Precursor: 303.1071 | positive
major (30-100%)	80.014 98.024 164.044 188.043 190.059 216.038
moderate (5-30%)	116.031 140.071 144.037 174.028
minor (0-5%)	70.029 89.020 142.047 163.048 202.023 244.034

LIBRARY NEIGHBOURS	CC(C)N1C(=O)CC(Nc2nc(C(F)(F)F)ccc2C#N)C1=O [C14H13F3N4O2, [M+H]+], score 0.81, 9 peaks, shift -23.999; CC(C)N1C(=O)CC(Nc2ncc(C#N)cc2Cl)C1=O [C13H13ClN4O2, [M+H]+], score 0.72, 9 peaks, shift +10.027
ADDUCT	[M+H]+
CANDIDATE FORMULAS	C12H13F3N4O2 (+2.5 ppm), C14H22O3S2 (-4.0 ppm), C12H16F2N4OS (-4.8 ppm), C7H14ClF3N8 (+5.4 ppm); 48 CHNOPSFCl formulas within 10 ppm
FORMULA	C12H13F3N4O2
SMILES	CC(C)N1C(=O)CC(Nc2ccc(C(F)(F)F)nn2)C1=O
INSTRUMENT	Bruker timsTOF Pro 2
COLLISION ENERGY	40 eV
CCS	167.6
